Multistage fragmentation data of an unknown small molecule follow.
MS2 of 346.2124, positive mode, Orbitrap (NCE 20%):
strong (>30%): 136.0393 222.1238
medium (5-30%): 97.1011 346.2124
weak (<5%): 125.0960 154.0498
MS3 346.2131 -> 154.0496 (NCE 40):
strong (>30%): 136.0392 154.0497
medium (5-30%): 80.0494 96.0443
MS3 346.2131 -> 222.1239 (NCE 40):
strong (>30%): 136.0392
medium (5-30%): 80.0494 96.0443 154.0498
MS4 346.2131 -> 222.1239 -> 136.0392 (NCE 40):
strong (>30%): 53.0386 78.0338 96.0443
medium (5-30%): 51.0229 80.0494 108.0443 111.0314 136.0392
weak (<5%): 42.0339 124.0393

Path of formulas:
C19H28N3O3+ -(C8H12O)-> C11H16N3O2+ -(C4H10N2)-> C7H6NO2+
1. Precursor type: [M+H]+
2. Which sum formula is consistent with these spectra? C19H27N3O3
3. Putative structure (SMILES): C1CCCCC1CC(=O)N1CCN(C(=O)c2cccnc2OC)CC1
